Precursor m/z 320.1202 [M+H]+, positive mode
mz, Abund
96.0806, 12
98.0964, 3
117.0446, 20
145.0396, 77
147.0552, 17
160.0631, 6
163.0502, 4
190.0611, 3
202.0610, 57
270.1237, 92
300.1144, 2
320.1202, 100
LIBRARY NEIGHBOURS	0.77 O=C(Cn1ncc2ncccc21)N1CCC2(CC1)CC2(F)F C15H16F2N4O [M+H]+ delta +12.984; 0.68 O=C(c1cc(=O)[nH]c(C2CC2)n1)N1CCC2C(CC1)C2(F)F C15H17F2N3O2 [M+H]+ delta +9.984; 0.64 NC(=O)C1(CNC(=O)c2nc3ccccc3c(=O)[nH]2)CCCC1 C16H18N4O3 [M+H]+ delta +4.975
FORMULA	C16H15F2N3O2
FRAGMENTS	270.1237 C15H16N3O2+, 202.0610 C10H8N3O2+, 145.0396 C8H5N2O+
GROUPS	amide, pyridine, piperidine
NAME	3-{1,1-difluoro-6-azaspiro[2.5]octane-6-carbonyl}-2,7-naphthyridin-1-ol
SMILES	O=C(c1cc2ccncc2c(=O)[nH]1)N1CCC2(CC1)CC2(F)F
INSTRUMENT	Orbitrap ID-X
COLLISION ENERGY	stepped or merged NCE 20/45/60
